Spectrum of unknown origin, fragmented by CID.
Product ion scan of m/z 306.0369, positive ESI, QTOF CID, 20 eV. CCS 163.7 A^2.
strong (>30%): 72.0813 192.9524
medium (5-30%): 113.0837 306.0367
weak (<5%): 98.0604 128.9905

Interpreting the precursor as [M+H]+ gives M = 306.0369 - 1.0073, i.e. 305.0296 Da.
68 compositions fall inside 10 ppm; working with C12H13ClFNO3S (+2.5 ppm; RDBE 6).
Annotated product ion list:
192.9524 C6H3ClFO2S+, loss of C6H11NO
113.0837 C6H11NO+, loss of C6H3ClFO2S
98.0604 C5H8NO+, loss of C7H6ClFO2S
72.0813 C4H10N+, loss of C8H4ClFO3S
Structural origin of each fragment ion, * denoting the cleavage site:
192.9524 *S(=O)(=O)c1ccc(F)c(Cl)c1
113.0837 *CC(=O)N(C)C1CC1
98.0604 *C(=O)N(C)C1CC1
72.0813 *N(C)C1CC1
The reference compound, CN(C(=O)CS(=O)(=O)c1ccc(F)c(Cl)c1)C1CC1, has the formula C12H13ClFNO3S.
